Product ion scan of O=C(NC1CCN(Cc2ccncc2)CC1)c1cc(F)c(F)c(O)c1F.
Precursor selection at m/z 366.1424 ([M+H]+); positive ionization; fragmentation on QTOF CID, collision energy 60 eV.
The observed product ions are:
80.0499:51 92.0499:43 106.0656:9 119.0106:18 121.0764:5 147.0055:17 175.0004:100 175.1236:6
Collision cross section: 184.4
